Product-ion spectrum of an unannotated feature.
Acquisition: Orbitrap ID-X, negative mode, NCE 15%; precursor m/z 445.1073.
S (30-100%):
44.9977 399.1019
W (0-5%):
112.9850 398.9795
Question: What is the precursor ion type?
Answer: [M+HCOO]-
Question: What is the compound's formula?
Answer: C20H20N2O5S
Question: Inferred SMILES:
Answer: O=C(NCCc1coc(-c2ccc(OC)cc2)n1)c1cccc(S(C)(=O)=O)c1
